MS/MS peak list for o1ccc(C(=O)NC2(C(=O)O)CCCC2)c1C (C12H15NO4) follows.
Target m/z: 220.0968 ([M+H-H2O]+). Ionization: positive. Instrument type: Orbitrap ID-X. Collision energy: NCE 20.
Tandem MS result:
**strong [30-100%]** 109.0280 192.1017
**medium [5-30%]** 142.0415
